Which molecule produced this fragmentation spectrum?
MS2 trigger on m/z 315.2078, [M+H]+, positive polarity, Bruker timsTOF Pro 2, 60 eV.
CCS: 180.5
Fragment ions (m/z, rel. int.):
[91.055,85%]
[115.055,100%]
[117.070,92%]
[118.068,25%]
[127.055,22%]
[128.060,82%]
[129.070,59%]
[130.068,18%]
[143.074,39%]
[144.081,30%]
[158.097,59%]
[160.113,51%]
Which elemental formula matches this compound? C19H26N2O2. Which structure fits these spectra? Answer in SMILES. C=C(C)C1OCCC1C(=O)NC1CCN(C)C1c1ccccc1.
